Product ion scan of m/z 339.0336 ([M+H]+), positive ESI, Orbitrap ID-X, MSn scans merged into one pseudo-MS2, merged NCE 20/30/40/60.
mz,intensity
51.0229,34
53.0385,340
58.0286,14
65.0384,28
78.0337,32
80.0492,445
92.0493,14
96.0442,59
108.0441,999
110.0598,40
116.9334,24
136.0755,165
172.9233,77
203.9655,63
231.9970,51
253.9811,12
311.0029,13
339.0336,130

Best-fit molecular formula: C14H15BrN2O3. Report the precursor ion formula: C14H16BrN2O3+. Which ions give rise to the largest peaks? 108.0441 C6H6NO+, 80.0492 C5H6N+, 53.0385 C4H5+. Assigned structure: CN(Cc1cccnc1OCC)C(=O)c1ccc(Br)o1. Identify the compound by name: 5-BROMO-N-[(2-ETHOXYPYRIDIN-3-YL)METHYL]-N-METHYLFURAN-2-CARBOXAMIDE.
